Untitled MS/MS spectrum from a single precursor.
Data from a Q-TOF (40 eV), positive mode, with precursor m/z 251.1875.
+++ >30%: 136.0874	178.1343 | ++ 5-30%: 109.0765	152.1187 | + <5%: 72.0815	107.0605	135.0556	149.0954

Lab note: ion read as [M+H]+, so M = 251.1875 - 1.0073 = 250.1802 Da.
Searched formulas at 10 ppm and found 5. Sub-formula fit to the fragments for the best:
C11H27N2O2P -3.2 ppm, 89%
C13H22N4O +3.4 ppm, 100%
C12H27ClN2O -3.9 ppm, 79%
Note: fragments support C13H22N4O best. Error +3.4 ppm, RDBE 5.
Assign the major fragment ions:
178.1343 C10H16N3+, loss of C3H7NO
152.1187 C8H14N3+, loss of C5H9NO
136.0874 C7H10N3+, loss of C6H13NO
109.0765 C6H9N2+, loss of C7H14N2O
72.0815 C4H10N+, loss of C9H13N3O
These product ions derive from CCCN1CCc2c(cnn2C)C1C(=O)N(C)C, molecular formula C13H22N4O.
